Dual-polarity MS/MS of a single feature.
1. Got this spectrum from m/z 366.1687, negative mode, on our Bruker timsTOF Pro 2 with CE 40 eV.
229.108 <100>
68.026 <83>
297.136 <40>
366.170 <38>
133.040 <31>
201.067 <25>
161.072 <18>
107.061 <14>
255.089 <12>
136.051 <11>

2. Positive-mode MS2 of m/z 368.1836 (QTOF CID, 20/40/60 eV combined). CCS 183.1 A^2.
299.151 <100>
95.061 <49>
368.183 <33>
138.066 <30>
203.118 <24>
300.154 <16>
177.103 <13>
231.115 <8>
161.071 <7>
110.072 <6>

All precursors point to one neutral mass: 367.1760 from 366.1687 as [M-H]-, 367.1763 from 368.1836 as [M+H]+.
Q: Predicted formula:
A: C18H21N7O2
Q: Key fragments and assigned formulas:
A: from the [M-H]- precursor, 297.136 C16H17N4O2-; 201.067 C11H9N2O2-; 161.072 C9H9N2O-; 133.040 C7H5N2O-; 68.026 C2H2N3-
Q: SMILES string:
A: O=C(CCCn1cncn1)Nc1cccc(NC(=O)C(C)n2cccn2)c1
Q: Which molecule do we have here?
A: N-{3-[2-(1H-pyrazol-1-yl)propanamido]phenyl}-4-(1H-1,2,4-triazol-1-yl)butanamide
